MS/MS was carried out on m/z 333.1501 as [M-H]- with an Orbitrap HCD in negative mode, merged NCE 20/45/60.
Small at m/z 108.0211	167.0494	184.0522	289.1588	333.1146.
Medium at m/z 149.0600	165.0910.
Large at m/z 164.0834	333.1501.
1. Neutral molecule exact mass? 334.1569
2. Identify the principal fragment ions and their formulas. 165.0910 C10H13O2-; 164.0834 C10H12O2-; 149.0600 C9H9O2-
3. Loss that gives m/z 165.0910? C12H8O
4. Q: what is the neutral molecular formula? C22H22O3
5. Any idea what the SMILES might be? CC(C)(C)c1cc(OC(=O)Cc2cccc3ccccc23)ccc1O
